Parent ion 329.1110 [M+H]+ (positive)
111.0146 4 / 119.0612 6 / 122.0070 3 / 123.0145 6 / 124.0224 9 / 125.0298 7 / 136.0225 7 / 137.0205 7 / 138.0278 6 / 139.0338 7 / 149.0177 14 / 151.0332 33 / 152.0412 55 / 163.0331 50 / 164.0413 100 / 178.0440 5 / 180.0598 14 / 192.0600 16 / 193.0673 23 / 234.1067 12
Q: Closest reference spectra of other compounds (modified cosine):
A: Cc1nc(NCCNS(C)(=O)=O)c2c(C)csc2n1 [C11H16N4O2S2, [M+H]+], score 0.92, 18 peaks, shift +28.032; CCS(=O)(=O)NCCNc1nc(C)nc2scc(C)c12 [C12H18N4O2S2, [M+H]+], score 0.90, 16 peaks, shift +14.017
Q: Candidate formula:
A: C13H20N4O2S2
Q: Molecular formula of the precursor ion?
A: C13H21N4O2S2+
Q: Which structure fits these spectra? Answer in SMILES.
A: Cc1nc(NCC(C)(C)CS(N)(=O)=O)c2c(C)csc2n1
Q: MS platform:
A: Bruker timsTOF Pro 2
Q: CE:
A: 60 eV
Q: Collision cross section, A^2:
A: 171.7
